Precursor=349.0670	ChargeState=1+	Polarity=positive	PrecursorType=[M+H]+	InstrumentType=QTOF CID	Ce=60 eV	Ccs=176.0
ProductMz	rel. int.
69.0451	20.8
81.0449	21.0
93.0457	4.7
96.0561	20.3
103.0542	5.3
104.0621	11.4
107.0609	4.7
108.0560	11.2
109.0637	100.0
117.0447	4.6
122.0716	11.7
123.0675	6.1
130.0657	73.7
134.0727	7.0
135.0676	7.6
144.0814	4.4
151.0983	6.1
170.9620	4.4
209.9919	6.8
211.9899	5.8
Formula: C15H17BrN4O
Fragments: 135.0676 C6H7N4+; 134.0727 C7H8N3+; 130.0657 C9H8N+; 122.0716 C6H8N3+; 108.0560 C5H6N3+; 104.0621 C8H8+; 96.0561 C4H6N3+; 81.0449 C4H5N2+
Groups: tertiary amine; benzene ring; morpholine; pyrimidine; aryl bromide
Smiles: n1c(N)ccnc1CN1CCOC(c2cccc(Br)c2)C1
